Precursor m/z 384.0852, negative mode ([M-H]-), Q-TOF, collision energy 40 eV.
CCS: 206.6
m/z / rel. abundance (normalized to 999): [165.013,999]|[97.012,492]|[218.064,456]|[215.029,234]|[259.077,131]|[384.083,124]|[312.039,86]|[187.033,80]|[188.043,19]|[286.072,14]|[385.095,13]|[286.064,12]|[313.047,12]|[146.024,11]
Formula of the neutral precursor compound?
C19H19N3O2S2
Tentative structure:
CC(=O)NCCc1ccc(-c2csc(NC(=O)c3ccc(C)s3)n2)cc1
